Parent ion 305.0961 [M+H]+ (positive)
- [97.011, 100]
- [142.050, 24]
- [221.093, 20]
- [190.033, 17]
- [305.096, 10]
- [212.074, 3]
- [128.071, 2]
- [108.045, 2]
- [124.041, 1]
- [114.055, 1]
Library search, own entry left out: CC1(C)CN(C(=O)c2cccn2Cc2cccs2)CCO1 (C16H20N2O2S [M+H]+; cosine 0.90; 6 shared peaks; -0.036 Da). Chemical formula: C15H16N2O3S. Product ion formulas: 221.093 C11H13N2O3+, 142.050 C6H8NO3+, 97.011 C5H5S+. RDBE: 9. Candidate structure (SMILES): c1csc(Cn2cccc2C(=O)N2CCC(C(=O)O)C2)c1. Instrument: Bruker timsTOF Pro 2. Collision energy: 20 eV. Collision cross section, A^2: 164.7.
